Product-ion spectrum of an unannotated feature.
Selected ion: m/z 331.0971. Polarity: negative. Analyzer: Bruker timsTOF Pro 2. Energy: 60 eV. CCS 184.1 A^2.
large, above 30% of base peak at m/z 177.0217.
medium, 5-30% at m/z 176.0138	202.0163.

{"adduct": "[M-H]-", "neutral_mass": "332.1040", "fragments": "202.0163 C10H5ClN3-; 177.0217 C9H6ClN2-", "formula": "C16H17ClN4O2", "rdbe": "10", "groups": "amide; lactam; benzene ring; pyrazole; aryl chloride", "smiles": "C1CCCNC(=O)C1NC(=O)c1c[nH]nc1-c1ccc(Cl)cc1"}
